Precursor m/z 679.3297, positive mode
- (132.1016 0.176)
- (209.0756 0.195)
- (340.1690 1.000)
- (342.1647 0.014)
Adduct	[2M+H]+
Formula	C16H25N3O3S
Fragments	340.1690 C16H26N3O3S+, 132.1016 C6H14NO2+
Smiles	COCC1CN(C(=O)Nc2nc3c(s2)CCCCCC3)CCO1
Name	N-{4H,5H,6H,7H,8H,9H-cycloocta[d][1,3]thiazol-2-yl}-2-(methoxymethyl)morpholine-4-carboxamide
Instrument	Bruker timsTOF Pro 2
Collision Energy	40 eV
Ccs	253.6
